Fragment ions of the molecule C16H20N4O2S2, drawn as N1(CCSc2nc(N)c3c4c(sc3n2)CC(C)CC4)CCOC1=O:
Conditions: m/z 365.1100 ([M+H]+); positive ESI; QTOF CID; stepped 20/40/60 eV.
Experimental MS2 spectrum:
low abundance, <5%: 150.027, 177.049, 191.064, 192.075, 252.062 [C11H14N3S2+], 280.076
less abundant, 5-30%: 70.065 [C4H8N+], 219.095, 236.031 [C10H10N3S2+], 278.078 [C13H16N3S2+]
abundant, >30%: 114.055 [C5H8NO2+], 365.111 [C16H21N4O2S2+]
CCS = 183.2
